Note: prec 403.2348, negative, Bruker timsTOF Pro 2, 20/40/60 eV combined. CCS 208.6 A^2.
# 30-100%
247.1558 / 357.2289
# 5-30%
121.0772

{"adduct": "[M+HCOO]-", "candidate_formulas": "C20H30N4O2 (-0.8 ppm), C12H32ClFN8O (-1.6 ppm), C20H35FO2S (+6.7 ppm), C14H32F2N4O4 (-7.2 ppm); 23 CHNOPSFCl formulas within 10 ppm", "formula": "C20H30N4O2", "fragments": "357.2289 C20H29N4O2-, 247.1558 C13H19N4O-, 121.0772 C7H9N2-", "rdbe": "8", "name": "1-cyclohexanecarbonyl-N-{[2-(dimethylamino)pyridin-4-yl]methyl}pyrrolidine-2-carboxamide", "smiles": "CN(C)c1cc(CNC(=O)C2CCCN2C(=O)C2CCCCC2)ccn1"}
